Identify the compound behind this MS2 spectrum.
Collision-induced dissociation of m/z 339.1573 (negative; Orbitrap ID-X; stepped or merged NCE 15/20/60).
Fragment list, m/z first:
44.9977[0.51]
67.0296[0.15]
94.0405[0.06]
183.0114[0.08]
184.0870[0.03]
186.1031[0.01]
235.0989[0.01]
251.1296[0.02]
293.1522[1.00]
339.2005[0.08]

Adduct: [M+HCOO]-
Formula: C16H18N6
Smiles: CC(C)c1ccc2ncnc(NCc3nccc(N)n3)c2c1
